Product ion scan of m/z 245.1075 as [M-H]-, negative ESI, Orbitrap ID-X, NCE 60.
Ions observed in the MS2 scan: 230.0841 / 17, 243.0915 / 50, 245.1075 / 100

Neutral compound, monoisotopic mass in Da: 246.1157
Neutral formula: C17H14N2
Ion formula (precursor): C17H13N2-
Fragment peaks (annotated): 230.0841 C16H10N2-
Any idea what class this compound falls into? Carbazoles
Assign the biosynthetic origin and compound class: Alkaloids / Tryptophan alkaloids / Carboline alkaloids
Structure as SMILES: Cc1c2ccncc2c(C)c2c1[nH]c1ccccc12
What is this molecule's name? ellipticine
